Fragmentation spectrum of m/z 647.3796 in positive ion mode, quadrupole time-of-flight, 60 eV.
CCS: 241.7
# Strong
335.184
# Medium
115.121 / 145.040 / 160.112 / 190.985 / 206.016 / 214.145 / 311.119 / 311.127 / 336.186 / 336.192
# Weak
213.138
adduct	[2M+Na]+
formula	C18H24N4O
precursor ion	C36H48N8NaO2+
smiles	CN(C(=O)Cc1ccn(C)n1)C1CCCN(c2ccccc2)C1
